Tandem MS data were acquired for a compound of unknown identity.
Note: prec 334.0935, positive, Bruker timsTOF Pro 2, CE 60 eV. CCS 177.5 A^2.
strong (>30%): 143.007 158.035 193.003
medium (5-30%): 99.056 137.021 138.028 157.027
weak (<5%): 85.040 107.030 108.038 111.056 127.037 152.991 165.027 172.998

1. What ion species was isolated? [M+H]+
2. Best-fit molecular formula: C14H15ClF3N3O
3. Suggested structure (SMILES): O=C1NCC2CN(Cc3cc(Cl)cc(C(F)(F)F)c3)CCN12
